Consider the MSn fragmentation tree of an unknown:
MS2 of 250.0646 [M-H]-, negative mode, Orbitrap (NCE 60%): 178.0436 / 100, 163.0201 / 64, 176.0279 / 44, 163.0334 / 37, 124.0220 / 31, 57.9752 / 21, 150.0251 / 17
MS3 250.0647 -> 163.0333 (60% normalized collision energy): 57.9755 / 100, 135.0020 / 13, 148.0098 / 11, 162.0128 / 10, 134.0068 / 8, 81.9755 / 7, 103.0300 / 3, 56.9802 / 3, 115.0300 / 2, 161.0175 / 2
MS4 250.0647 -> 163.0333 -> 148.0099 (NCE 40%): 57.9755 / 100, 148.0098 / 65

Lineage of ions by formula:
C11H12N3O2S- -(C3H5NO2)-> C8H7N2S- -(CH3)-> C7H4N2S-
Q: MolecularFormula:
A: C11H13N3O2S
Q: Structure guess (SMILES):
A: c1(C)c(C)sc2ncnc(NC(C)C(=O)O)c12
